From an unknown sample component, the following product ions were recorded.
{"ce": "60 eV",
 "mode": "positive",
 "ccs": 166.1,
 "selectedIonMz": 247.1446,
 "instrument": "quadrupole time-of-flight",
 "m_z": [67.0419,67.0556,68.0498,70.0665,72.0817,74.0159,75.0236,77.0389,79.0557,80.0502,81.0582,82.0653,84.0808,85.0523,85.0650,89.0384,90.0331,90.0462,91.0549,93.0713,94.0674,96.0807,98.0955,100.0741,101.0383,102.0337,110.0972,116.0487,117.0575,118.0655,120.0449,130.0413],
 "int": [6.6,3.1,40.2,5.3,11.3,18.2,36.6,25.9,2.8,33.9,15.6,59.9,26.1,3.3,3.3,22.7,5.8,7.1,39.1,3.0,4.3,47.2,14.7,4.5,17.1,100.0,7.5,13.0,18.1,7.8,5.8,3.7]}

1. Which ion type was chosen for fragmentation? [M+H]+
2. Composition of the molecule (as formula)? C14H18N2O2
3. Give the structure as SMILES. CC1OCCC1NCCOc1ccc(C#N)cc1
